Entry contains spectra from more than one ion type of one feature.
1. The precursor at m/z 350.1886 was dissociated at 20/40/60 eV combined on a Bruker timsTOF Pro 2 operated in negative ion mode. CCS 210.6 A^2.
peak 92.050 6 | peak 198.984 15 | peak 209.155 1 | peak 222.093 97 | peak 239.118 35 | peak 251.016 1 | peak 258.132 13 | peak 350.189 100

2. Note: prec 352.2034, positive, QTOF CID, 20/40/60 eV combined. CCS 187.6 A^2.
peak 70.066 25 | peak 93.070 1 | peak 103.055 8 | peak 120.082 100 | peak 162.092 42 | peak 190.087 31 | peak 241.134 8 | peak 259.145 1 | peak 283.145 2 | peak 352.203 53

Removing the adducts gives 351.1959 from 350.1886 as [M-H]-, 351.1961 from 352.2034 as [M+H]+.
Q: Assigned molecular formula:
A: C21H25N3O2
Q: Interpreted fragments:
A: from the [M+H]+ precursor, 190.087 C11H12NO2+; 162.092 C10H12NO+; 120.082 C8H10N+; 103.055 C8H7+; 70.066 C4H8N+
Q: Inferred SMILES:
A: O=C(CC1CCCN1)NC(Cc1ccccc1)C(=O)Nc1ccccc1
